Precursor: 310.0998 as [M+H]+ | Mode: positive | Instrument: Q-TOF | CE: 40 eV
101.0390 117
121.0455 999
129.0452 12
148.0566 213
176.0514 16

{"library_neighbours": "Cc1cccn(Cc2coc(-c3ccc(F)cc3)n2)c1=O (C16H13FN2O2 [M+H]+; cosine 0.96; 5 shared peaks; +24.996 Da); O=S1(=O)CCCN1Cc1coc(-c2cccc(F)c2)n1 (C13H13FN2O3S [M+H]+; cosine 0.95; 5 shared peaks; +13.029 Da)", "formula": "C17H12FN3O2", "smiles": "Cc1ccn(Cc2coc(-c3cccc(F)c3)n2)c(=O)c1C#N"}
